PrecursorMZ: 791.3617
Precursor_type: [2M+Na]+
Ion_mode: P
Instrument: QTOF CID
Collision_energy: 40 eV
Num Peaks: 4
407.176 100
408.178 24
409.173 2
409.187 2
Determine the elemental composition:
C19H26F2N2O4
